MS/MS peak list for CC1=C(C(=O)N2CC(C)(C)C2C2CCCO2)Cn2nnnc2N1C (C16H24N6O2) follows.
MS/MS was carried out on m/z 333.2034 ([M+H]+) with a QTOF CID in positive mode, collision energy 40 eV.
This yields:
<71.0502, 10> <80.0505, 26> <81.0344, 34> <81.0455, 10> <93.0453, 24> <93.0706, 11> <95.0609, 9> <96.0453, 10> <97.0654, 24> <108.0449, 13> <110.0607, 46> <121.0401, 12> <122.0719, 55> <124.0879, 13> <138.1287, 10> <139.1125, 36> <150.0669, 70> <156.1393, 11> <168.1392, 12> <178.0732, 100>
Ion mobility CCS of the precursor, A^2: 182.1
